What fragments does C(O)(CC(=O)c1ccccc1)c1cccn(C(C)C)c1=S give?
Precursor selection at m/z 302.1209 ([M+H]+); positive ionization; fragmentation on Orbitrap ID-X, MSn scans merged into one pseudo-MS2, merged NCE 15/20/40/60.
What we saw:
Mz = np.array([51.023, 62.018, 77.038, 78.034, 95.049, 105.033, 136.021, 138.001, 140.016, 182.063, 208.076, 224.053, 242.063, 284.110])
ab = np.array([26, 8, 28, 3, 12, 100, 3, 3, 11, 6, 4, 3, 12, 67])
